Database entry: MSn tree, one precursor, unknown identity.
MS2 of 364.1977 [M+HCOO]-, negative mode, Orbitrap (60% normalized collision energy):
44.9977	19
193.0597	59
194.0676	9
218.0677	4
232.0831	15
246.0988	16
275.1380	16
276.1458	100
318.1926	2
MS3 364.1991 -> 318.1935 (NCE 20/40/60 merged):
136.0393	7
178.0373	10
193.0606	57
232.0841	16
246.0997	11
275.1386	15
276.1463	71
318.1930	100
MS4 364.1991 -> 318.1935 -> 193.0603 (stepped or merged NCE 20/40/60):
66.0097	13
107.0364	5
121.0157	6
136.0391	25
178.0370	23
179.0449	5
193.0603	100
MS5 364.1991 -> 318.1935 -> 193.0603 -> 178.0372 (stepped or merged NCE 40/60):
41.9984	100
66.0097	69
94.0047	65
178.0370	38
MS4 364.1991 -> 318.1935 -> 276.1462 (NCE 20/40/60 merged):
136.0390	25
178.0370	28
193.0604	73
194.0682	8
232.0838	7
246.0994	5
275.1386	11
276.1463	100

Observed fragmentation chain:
C17H26N5O4- -(CH2O2)-> C16H24N5O2- -(C9H17)-> C7H7N5O2- -(CH3)-> C6H4N5O2-
C17H26N5O4- -(CH2O2)-> C16H24N5O2- -(C3H6)-> C13H18N5O2-
What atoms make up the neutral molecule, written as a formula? C16H25N5O2. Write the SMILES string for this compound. C1CCCCC1Nc1nc2c(c(=O)n(C)c(=O)n2C)n1C(C)C.
